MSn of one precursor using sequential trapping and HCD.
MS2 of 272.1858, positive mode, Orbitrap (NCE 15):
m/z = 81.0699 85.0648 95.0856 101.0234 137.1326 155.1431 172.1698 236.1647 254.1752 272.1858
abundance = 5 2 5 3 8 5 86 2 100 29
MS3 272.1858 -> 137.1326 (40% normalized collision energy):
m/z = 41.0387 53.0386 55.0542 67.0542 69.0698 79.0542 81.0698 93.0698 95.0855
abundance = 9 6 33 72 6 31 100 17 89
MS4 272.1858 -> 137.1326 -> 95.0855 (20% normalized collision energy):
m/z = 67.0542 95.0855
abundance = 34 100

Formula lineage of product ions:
C14H26NO4+ -(C4H9NO4)-> C10H17+ -(C3H6)-> C7H11+
Question: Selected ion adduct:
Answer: [M+H]+
Question: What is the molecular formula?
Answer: C14H25NO4
Question: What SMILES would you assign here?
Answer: N(C(=O)CCC(=O)O)C(C)C(=O)CCCCCCC
